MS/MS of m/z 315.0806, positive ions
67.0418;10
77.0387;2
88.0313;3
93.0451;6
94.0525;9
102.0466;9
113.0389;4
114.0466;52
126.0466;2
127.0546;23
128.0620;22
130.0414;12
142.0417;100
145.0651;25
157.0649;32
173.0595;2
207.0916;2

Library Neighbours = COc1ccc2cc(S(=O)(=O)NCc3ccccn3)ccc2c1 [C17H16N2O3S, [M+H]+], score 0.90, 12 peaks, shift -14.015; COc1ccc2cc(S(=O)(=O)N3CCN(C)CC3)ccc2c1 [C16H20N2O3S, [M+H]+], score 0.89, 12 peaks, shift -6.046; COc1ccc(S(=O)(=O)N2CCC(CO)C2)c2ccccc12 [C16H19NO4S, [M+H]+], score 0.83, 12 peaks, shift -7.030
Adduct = [M+H]+
Candidate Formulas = C16H14N2O3S (+2.6 ppm), C21H11FO2 (-3.1 ppm), C14H11FN6S (-5.3 ppm); 68 CHNOPSFCl formulas within 10 ppm
Formula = C16H14N2O3S
Diagnostic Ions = 77.0387 = phenyl
Smiles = COc1ccc2cc(S(=O)(=O)Nc3ccncc3)ccc2c1
Instrument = Bruker timsTOF Pro 2
Collision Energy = 60 eV
Ccs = 178.6
